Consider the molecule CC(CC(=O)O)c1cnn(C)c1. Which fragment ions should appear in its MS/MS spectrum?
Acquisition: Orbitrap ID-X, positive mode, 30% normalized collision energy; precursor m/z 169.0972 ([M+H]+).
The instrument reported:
s [above 30% of base peak]:
109.076 [C6H9N2+]
m [5-30%]:
169.097 [C8H13N2O2+] / 123.091 [C7H11N2+] / 109.015 / 97.076 [C5H9N2+] / 83.060 [C4H7N2+]
w [below 5%]:
141.066 [C6H9N2O2+] / 127.050 / 125.107 [C7H13N2+]
